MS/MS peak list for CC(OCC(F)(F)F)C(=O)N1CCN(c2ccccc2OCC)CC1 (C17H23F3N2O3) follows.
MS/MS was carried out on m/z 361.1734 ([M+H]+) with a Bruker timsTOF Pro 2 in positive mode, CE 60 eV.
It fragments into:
high (over 30%): 83.0102 [C2H2F3+], 120.0449 [C7H6NO+], 127.0370 [C4H6F3O+], 134.0604 [C8H8NO+], 136.0759 [C8H10NO+]
mid (5 to 30%): 91.0545 [C7H7+], 118.0654 [C8H8N+], 135.0683 [C8H9NO+]
